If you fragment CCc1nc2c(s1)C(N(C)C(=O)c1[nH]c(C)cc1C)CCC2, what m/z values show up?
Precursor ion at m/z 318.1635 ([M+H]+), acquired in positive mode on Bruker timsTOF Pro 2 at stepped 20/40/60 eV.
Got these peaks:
"70.066","3";
"85.011","8";
"122.060","7";
"128.053","3";
"140.053","14";
"166.069","19";
"197.112","100";
"318.164","17"
Collision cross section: 178.2
